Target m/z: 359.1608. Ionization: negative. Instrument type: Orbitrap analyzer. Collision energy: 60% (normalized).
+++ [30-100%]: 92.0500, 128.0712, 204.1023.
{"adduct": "[M-H]-", "formula": "C19H24N2O5", "groups": "carboxylic acid, amide, benzene ring, piperidine", "name": "1-[4-(oxane-3-amido)benzoyl]piperidine-4-carboxylic acid", "smiles": "O=C(O)C1CCN(C(=O)c2ccc(NC(=O)C3CCCOC3)cc2)CC1"}
